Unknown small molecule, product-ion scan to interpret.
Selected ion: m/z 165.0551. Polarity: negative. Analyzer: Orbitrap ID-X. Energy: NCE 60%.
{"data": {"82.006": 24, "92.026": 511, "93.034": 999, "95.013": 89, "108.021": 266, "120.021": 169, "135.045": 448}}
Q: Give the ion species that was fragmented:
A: [M-H]-
Q: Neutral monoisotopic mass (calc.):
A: 166.0630
Q: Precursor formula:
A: C9H9O3-
Q: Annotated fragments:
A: 135.045 C8H7O2-; 93.034 C6H5O-; 92.026 C6H4O-
Q: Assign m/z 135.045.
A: C8H7O2-
Q: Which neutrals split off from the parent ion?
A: CH2O (formaldehyde) to 135.045
Q: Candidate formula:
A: C9H10O3
Q: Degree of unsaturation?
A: 5
Q: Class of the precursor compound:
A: Organic oxygen compounds > Organooxygen compounds
Q: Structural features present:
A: ketone, phenol, alcohol, benzene ring
Q: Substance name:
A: 3,4'-Dihydroxypropiophenone
Q: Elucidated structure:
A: O=C(CCO)c1ccc(O)cc1
